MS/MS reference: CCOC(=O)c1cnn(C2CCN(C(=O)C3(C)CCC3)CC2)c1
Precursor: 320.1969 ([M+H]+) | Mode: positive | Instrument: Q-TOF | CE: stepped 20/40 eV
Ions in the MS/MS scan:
ions <- data.frame(Mz = c(292.166, 274.158, 69.069, 97.064),
  intensity = c(1.00, 0.82, 0.72, 0.60))
